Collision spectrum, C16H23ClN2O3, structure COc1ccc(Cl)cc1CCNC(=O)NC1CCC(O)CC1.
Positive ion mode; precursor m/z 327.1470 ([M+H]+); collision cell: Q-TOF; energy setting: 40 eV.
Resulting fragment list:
+++, above 30% of base peak | 169.0421 [C9H10ClO+]
++, 5-30% | 154.0190 [C8H7ClO+] 139.0320 [C8H8Cl+] 134.0732 103.0549 [C8H7+] 81.0701 [C6H9+]
+, below 5% | 133.0651 [C9H9O+] 105.0703 [C8H9+] 77.0392 [C6H5+]
